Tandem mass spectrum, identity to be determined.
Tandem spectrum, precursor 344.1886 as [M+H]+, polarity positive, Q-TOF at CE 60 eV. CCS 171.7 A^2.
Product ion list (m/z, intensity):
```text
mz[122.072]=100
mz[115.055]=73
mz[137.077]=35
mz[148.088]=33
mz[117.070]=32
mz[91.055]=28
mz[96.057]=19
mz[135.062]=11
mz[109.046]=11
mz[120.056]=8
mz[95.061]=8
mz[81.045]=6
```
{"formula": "C18H22FN5O", "rdbe": "10", "groups": "urea, benzene ring, piperazine, aryl fluoride", "smiles": "c1(C(C)NC(=O)N2CCN(c3cccnn3)CC2)ccc(C)c(F)c1"}
